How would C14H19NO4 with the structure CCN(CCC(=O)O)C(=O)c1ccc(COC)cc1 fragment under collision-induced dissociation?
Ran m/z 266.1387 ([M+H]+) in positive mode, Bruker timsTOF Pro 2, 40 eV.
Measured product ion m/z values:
(89.039 1000); (91.055 38); (118.042 40); (121.065 91); (149.060 994)
Ion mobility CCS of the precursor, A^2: 162.6
